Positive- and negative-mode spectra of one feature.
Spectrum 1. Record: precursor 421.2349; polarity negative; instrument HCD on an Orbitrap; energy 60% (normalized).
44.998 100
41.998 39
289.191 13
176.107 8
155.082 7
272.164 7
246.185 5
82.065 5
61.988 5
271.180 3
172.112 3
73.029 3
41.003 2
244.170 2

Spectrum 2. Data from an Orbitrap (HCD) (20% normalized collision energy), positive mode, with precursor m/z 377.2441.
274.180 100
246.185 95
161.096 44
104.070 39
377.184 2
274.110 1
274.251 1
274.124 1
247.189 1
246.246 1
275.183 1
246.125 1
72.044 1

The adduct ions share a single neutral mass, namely 376.2367 from 421.2349 as [M+HCOO]-; 376.2368 from 377.2441 as [M+H]+.
Molecular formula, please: C21H32N2O4
What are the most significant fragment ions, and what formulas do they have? from the [M+HCOO]- precursor, 289.191 C17H25N2O2-; 272.164 C17H22NO2-; 246.185 C16H24NO-; 44.998 CHO2-; 41.998 CNO-
Enter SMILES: COC(=O)CCNC(=O)C(CC(C)C)NC(=O)c1ccc(C(C)(C)C)cc1
